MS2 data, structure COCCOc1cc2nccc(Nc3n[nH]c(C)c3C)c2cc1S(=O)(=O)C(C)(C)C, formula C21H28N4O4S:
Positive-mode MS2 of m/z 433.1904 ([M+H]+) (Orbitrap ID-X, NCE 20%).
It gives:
SMALL, ≤ 5 %	359.117 [C17H19N4O3S+]
MEDIUM, 5–30 %	81.033 336.007
LARGE, > 30 %	377.128 [C17H21N4O4S+] 433.190 [C21H29N4O4S+]
